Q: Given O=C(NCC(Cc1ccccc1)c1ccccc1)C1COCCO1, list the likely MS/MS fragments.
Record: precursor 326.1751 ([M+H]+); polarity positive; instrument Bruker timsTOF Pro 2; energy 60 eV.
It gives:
strong (>30%): 91.054 [C7H7+]
medium (5-30%): 117.070 [C9H9+] 115.055 [C9H7+] 87.044 [C4H7O2+]
weak (<5%): 65.039
Ion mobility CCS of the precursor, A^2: 178.6
